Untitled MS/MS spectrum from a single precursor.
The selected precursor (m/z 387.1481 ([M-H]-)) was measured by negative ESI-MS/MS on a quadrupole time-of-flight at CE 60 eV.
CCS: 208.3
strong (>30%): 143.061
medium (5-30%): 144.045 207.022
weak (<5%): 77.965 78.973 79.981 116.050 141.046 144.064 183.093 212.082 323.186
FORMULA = C19H24N4O3S
SMILES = NS(=O)(=O)c1cccc2c(C(=O)NC3CCN(CC4CC4)CC3)nccc12
